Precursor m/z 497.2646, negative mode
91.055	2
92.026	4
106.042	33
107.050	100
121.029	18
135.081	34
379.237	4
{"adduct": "[M+HCOO]-", "candidate_formulas": "C19H40N4O6S (-1.0 ppm), C27H36N2O4 (-2.5 ppm), C20H36N8O2S (-4.0 ppm), C22H39ClF6 (+4.3 ppm), C20H36ClF3N6 (+4.8 ppm); 45 CHNOPSFCl formulas within 5 ppm", "formula": "C27H36N2O4", "precursor_ion": "C28H37N2O6-", "fragments": "135.081 C9H11O-; 107.050 C7H7O-; 106.042 C7H6O-", "rdbe": "11", "class": "Organoheterocyclic compounds > Piperidines > Phenylpiperidines", "smiles": "CCOc1cc(CC(=O)NC(CC(C)C)c2ccccc2N2CCCCC2)ccc1C(=O)O", "name": "Repaglinide", "instrument": "Orbitrap ID-X", "collision_energy": "NCE 60"}
